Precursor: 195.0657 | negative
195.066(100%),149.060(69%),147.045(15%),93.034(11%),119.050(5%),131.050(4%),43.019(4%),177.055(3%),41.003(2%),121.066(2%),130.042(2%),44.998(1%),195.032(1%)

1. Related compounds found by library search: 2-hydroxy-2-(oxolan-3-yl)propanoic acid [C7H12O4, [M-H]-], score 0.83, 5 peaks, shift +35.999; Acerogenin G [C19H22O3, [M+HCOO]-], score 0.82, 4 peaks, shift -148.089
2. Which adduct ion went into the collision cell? [M-H]-
3. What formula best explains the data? C10H12O4
4. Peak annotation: 149.060 C9H9O2-, 119.050 C8H7O-, 93.034 C6H5O-
5. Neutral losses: CH2O2 (formic acid (or H2O + CO)) to 149.060
6. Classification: 1-hydroxy-2-unsubstituted benzenoids
7. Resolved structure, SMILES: O=C(O)C(O)CCc1ccc(O)cc1
8. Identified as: 2-hydroxy-4-(4-hydroxyphenyl)butanoic acid
9. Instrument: Orbitrap ID-X
10. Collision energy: stepped or merged NCE 20/30/60
